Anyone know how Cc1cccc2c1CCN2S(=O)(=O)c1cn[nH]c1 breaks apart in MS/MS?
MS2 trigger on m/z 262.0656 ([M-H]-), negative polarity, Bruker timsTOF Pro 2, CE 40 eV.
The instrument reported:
LESS ABUNDANT, 5-30%: 66.0213. ABUNDANT, 30-100%: 129.9838 82.0162.
